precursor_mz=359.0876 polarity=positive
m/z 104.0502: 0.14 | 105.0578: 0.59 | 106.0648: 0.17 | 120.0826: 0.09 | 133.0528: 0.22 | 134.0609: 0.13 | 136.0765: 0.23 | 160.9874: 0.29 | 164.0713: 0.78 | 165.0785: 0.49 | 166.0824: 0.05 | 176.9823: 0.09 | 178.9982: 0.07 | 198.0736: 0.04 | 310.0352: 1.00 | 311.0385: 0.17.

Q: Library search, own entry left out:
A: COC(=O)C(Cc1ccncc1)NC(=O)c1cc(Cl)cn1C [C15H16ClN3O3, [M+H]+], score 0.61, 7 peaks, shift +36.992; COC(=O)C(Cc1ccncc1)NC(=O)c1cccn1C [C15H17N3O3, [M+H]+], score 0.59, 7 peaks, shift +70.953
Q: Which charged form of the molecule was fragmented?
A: [M+NH4]+
Q: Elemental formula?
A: C15H13F2NO4S
Q: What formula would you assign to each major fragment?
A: 310.0352 C14H10F2NO3S+; 178.9982 C6H5F2O2S+; 176.9823 C6H3F2O2S+; 165.0785 C9H11NO2+; 133.0528 C8H7NO+; 105.0578 C7H7N+
Q: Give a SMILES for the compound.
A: O(C)C(=O)c1ccc(C)c(NS(=O)(=O)c2ccc(F)cc2F)c1
Q: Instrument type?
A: Bruker timsTOF Pro 2
Q: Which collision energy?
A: 40 eV
Q: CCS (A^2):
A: 176.5
